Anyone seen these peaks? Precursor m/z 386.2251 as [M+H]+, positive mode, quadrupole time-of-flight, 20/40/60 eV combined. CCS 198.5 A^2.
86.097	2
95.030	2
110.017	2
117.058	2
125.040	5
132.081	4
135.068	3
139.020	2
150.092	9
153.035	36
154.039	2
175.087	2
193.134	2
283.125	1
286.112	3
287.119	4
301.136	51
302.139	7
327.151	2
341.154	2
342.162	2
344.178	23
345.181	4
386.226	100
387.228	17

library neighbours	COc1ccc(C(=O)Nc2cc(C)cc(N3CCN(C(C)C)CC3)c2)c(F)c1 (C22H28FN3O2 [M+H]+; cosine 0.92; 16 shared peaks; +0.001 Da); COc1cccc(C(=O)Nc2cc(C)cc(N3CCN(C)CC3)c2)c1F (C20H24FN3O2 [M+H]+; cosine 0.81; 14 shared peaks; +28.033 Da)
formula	C22H28FN3O2
precursor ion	C22H29FN3O2+
fragments	344.178 C19H23FN3O2+; 301.136 C17H18FN2O2+; 153.035 C8H6FO2+; 132.081 C9H10N+; 125.040 C7H6FO+
rdbe	10
smiles	COc1cccc(C(=O)Nc2cc(C)cc(N3CCN(C(C)C)CC3)c2)c1F
